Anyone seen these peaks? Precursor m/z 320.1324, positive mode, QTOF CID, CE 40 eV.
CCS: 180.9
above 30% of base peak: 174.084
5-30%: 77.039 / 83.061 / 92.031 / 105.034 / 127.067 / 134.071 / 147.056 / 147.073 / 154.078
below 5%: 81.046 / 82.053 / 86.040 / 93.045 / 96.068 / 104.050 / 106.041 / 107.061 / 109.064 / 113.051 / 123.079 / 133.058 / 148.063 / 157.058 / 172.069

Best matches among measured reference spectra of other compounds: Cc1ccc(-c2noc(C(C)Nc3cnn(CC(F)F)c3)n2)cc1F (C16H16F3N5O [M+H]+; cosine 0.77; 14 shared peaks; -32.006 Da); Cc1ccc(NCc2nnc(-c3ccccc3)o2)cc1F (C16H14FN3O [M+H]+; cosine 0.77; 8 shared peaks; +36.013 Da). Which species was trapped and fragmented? [M+H]+. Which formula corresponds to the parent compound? C15H15F2N5O. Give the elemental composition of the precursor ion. C15H16F2N5O+. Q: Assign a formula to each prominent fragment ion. 174.084 C7H10F2N3+, 147.056 C8H7N2O+, 134.071 C7H8N3+, 83.061 C4H7N2+, 77.039 C6H5+. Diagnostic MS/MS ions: 77.039 = phenyl. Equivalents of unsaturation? 10. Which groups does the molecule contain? benzene ring; pyrazole. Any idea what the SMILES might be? c1ccccc1-c1nnc(C(C)Nc2cnn(CC(F)F)c2)o1.
